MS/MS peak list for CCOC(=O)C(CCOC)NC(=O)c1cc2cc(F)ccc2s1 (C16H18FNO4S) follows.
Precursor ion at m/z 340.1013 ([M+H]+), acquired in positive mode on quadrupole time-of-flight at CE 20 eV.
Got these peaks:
#1 178.9967 | 62
#2 234.0392 | 24
#3 266.0649 | 56
#4 280.0448 | 11
#5 294.0601 | 5
#6 308.0755 | 100
#7 340.1023 | 3
CCS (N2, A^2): 178.0
